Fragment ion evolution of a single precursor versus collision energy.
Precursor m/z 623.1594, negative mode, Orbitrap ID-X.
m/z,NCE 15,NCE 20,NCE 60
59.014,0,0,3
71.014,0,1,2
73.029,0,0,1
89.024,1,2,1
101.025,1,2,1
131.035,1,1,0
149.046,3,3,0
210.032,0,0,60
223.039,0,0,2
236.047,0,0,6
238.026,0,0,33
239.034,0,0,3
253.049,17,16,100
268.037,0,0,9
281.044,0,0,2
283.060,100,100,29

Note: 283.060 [C16H11O5-] is the top peak at low CE, replaced by 253.049 [C15H9O4-] once the energy is high.
{"adduct": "[M+HCOO]-", "formula": "C27H30O14", "smiles": "COc1c(CO)c(OC2OC(COC3OCC(O)C(O)C3O)C(O)C(O)C2O)cc2c1C(=O)c1ccccc1C2=O", "name": "damnacanthol-3-O-beta-primeveroside", "main_family": "Rubiaceae"}
